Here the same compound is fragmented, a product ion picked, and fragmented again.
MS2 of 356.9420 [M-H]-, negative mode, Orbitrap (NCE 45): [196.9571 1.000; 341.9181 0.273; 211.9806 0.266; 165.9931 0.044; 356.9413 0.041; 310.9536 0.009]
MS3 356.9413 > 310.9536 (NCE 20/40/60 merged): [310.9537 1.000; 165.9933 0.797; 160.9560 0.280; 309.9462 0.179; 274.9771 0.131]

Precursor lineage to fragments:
C14H8Cl3N2OS- -(CH2S)-> C13H6Cl3N2O-
formula: C14H9Cl3N2OS
class: Ethers
smiles: c1(Cl)cccc(Oc2cc3nc(SC)[nH]c3cc2Cl)c1Cl
name: Triclabendazole
